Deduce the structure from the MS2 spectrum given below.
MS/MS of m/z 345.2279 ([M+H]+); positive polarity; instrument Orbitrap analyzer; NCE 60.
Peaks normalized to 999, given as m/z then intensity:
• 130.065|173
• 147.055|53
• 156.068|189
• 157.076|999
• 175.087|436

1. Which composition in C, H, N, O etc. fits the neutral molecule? C19H28N4O2
2. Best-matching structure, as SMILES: CC(C)C(=O)NC1CCCN(C(=O)c2cccnc2N2CCCC2)C1
